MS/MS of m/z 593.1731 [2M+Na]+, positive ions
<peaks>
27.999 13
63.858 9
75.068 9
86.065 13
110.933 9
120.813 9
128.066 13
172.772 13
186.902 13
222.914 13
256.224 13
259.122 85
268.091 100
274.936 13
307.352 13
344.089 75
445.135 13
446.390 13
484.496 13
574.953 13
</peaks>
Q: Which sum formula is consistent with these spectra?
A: C14H17ClFNO2
Q: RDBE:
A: 6
Q: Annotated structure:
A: CC(C)(O)C1CCCN1C(=O)c1ccc(F)c(Cl)c1
Q: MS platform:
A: Bruker timsTOF Pro 2
Q: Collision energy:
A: 20/40/60 eV combined
Q: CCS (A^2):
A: 222.2
